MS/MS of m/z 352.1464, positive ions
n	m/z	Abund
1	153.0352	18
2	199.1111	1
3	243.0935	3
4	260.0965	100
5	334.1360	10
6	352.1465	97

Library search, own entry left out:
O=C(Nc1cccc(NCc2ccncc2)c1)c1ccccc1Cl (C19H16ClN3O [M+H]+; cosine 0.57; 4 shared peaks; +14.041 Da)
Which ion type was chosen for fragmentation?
[M+H]+
Formula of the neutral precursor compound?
C20H18FN3O2
Structure, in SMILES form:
COc1ccc(F)cc1C(=O)Nc1ccc(NCc2ccccn2)cc1
Instrument:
Bruker timsTOF Pro 2
Energy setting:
20 eV
CCS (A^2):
192.4
